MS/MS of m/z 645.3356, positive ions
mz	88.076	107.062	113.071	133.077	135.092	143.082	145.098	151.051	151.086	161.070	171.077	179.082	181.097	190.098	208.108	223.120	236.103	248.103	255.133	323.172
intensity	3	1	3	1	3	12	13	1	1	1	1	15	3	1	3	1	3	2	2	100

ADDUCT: [2M+H]+
NEUTRAL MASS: 322.1641
FORMULA: C15H22N4O4
FRAGMENTS: 236.103 C11H14N3O3+; 179.082 C9H11N2O2+; 145.098 C6H13N2O2+; 143.082 C6H11N2O2+; 135.092 C8H11N2+
SMILES: COCCN1CN(C(=O)C2CCCOC2c2cn[nH]c2)CC1=O
INSTRUMENT: Bruker timsTOF Pro 2
COLLISION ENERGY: stepped 20/40/60 eV
CCS: 247.1
